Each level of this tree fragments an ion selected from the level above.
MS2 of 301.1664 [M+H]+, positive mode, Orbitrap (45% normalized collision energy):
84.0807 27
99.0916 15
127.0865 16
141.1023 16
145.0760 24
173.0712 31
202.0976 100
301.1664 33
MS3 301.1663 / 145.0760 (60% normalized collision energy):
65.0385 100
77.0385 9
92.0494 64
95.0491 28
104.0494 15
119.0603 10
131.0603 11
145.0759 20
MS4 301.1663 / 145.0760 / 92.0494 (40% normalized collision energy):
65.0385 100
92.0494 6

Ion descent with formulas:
C16H21N4O2+, minus C7H12N2O2 gives C9H9N2+, minus C3H3N gives C6H6N+
Deduce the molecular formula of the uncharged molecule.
C16H20N4O2
Connectivity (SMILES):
Cc1nc2ccccc2n1CC(=O)N1CC(=O)NCC1(C)C
